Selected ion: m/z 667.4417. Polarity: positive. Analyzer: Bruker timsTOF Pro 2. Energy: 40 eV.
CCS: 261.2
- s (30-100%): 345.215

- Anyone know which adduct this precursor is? [2M+Na]+
- What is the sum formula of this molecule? C18H30N2O3
